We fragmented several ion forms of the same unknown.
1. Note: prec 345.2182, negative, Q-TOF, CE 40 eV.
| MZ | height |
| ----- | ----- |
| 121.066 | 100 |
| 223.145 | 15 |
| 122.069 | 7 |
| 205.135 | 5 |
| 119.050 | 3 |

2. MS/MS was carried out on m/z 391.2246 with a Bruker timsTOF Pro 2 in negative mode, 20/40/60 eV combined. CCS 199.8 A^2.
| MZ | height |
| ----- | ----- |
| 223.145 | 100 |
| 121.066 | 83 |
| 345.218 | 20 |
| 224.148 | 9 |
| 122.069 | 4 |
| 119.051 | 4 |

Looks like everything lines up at 346.2255 from 345.2182 as [M-H]-, 346.2264 from 391.2246 as [M+HCOO]- neutral.
1. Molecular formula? C20H30N2O3
2. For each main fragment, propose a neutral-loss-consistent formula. from the [M-H]- precursor, 223.145 C12H19N2O2-; 205.135 C12H17N2O-; 121.066 C8H9O-
3. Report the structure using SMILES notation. C1CC(C)(C)CCC1(NC(=O)CCOc1ccc(C)c(C)c1)C(N)=O
